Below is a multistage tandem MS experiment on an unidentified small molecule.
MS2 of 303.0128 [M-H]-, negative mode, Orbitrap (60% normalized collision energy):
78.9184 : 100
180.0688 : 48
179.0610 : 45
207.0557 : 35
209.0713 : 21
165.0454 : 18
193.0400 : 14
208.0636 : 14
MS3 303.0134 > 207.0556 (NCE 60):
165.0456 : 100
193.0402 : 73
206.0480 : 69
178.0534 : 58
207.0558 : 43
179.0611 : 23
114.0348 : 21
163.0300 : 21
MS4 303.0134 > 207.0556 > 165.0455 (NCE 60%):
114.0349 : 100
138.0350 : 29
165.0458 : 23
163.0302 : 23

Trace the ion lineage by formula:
C14H12BrN2O- -(CH5Br)-> C13H7N2O- -(C2H2O)-> C11H5N2-
formula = C14H13BrN2O
class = Phenylpropanes
smiles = CC(C)(C)c1cc(C=C(C#N)C#N)cc(Br)c1O
